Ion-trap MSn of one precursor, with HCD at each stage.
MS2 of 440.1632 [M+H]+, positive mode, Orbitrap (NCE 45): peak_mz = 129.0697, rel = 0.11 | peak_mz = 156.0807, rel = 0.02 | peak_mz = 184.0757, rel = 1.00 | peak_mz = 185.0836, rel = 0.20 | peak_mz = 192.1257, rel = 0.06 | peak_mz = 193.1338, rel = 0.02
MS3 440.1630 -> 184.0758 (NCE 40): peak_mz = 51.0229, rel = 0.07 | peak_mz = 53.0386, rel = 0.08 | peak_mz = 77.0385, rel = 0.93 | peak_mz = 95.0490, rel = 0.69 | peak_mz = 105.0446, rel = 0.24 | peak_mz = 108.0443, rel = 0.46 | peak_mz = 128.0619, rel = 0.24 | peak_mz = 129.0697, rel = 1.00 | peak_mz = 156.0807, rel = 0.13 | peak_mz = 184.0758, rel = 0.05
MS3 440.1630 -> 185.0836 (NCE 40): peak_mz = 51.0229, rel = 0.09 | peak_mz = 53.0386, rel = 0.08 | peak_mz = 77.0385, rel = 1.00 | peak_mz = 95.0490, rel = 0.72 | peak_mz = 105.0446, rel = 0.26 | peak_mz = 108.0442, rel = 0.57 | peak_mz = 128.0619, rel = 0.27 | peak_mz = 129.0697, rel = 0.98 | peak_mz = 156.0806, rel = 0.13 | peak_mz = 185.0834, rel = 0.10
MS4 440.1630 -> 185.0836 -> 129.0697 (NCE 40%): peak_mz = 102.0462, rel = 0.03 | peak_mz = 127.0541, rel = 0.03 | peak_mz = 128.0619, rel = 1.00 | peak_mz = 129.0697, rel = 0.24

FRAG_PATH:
C23H26N3O4S+ -(C11H16N2O3S)-> C12H10NO+
{"formula": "C23H25N3O4S", "name": "1-OXO-N-(4-PHENOXYPHENYL)-2-(PROPAN-2-YL)-1H,2H,3H,4H,5H-PYRROLO[1,2-A][1,4]DIAZEPINE-8-SULFONAMIDE", "smiles": "CC(C)N1CCCn2cc(S(=O)(=O)Nc3ccc(Oc4ccccc4)cc3)cc2C1=O"}
